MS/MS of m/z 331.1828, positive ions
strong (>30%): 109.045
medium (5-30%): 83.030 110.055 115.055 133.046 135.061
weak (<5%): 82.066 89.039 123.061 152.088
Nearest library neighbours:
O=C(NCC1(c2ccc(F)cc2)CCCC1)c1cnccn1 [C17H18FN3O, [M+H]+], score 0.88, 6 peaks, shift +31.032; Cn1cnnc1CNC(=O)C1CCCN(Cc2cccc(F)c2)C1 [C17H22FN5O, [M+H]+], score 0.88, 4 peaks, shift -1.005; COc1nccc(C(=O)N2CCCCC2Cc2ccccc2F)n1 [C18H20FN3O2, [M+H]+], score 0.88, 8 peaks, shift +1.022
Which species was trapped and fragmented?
[M+H]+
Elemental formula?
C19H23FN2O2
Which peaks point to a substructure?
109.045 = fluorobenzyl
Structure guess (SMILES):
N(CC1(c2ccc(F)cc2)CCC1)C(=O)CCc1c(C)noc1C
Which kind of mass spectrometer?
Bruker timsTOF Pro 2
CE:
60 eV
Collision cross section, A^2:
168.6
